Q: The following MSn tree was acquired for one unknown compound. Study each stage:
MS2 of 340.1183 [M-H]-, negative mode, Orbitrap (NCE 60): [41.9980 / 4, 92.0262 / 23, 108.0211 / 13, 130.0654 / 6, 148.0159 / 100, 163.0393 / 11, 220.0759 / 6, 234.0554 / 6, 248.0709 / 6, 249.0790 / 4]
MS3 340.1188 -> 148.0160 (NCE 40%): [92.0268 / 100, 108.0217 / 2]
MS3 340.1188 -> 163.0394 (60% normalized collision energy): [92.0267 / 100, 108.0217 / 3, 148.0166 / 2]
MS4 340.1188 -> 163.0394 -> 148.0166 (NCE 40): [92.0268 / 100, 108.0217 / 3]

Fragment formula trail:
C19H18NO5- -(C11H14NO2)-> C8H4O3-
C19H18NO5- -(C10H11NO2)-> C9H7O3- -(CH3)-> C8H4O3-
Question: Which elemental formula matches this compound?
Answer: C19H19NO5
Question: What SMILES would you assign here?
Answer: COc1ccc(OC)c(C(=O)N2CCc3c(cccc3C(=O)O)C2)c1
